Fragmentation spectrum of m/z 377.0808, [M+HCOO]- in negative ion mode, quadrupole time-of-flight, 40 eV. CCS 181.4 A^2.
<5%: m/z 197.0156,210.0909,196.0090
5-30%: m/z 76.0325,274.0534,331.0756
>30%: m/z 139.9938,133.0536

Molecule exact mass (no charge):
332.0831
Annotated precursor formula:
C17H17N2O6S-
Annotate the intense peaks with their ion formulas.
331.0756 C16H15N2O4S-, 274.0534 C14H12NO3S-, 139.9938 C6H4O2S-, 133.0536 C8H7NO-, 76.0325 C6H4-
Peak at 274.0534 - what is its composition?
C14H12NO3S-
From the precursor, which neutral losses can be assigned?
CH2O2 (formic acid from the adduct) to 331.0756
Proposed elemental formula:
C16H16N2O4S
Total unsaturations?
10
Key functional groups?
amide, aniline nitrogen, sulfonamide, benzene ring
Any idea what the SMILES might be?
c1cc(C(=O)NC)ccc1S(=O)(=O)N1CCOc2ccccc21
